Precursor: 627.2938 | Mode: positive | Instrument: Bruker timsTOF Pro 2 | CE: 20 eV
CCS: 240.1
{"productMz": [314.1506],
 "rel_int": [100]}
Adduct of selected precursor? [2M+H]+. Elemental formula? C17H19N3O3.
